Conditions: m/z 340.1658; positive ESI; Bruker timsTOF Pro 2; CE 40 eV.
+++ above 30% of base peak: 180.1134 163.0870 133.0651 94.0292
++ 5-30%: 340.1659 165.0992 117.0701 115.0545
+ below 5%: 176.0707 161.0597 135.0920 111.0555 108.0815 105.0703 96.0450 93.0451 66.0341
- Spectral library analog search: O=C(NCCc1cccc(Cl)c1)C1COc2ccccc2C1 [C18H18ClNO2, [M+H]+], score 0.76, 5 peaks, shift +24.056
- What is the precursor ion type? [M+H]+
- Which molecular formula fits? C19H21N3O3
- Parent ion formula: C19H22N3O3+
- In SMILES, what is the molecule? C1(C(=O)O)CC(NC(=O)c2cnc(C(C)C)nc2C)c2ccccc21
